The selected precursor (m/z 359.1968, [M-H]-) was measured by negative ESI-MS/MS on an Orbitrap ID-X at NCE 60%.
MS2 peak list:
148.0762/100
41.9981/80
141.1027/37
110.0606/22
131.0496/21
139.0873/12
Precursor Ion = C20H27N2O4-
Fragments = 148.0762 C9H10NO-; 141.1027 C7H13N2O-; 131.0496 C9H7O-; 110.0606 C6H8NO-; 41.9981 CNO-
Diagnostic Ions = 41.9981 = cyanate
Formula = C20H28N2O4
Smiles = CC(C)N(C)C(=O)C1CCN(C(=O)CCc2ccc(C(=O)O)cc2)CC1
